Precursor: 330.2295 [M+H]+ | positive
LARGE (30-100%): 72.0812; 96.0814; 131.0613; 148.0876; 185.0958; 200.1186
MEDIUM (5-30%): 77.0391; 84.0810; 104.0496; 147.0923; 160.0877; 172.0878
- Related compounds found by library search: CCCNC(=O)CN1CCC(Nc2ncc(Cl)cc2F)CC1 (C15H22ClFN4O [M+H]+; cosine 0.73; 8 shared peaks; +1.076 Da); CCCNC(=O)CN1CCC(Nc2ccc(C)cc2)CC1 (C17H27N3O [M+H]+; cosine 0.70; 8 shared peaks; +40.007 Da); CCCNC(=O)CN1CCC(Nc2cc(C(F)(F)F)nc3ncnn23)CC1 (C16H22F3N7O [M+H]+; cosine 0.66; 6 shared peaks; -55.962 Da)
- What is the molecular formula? C18H27N5O
- Precursor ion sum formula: C18H28N5O+
- how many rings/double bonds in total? 8
- Groups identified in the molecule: amide; tertiary amine; nitrile; pyridine; piperidine
- Canonical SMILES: CCCNC(=O)CN1CCC(Nc2nc(C)cc(C)c2C#N)CC1
- Instrument: Bruker timsTOF Pro 2
- CE: 60 eV
- CCS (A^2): 187.9
